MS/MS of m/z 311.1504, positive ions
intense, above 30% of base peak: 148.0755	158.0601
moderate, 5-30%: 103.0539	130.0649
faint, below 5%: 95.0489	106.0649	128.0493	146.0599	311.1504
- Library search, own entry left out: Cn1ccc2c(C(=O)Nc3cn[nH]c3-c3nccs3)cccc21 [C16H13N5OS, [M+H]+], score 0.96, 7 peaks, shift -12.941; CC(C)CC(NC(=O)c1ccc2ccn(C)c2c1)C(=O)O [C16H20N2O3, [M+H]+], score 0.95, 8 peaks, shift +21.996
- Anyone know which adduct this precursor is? [M+H]+
- Write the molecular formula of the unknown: C17H18N4O2
- Output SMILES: Cn1ccc2c(C(=O)N3CCC(c4ncon4)CC3)cccc21
- MS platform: Orbitrap ID-X
- Energy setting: stepped or merged NCE 20/30/60
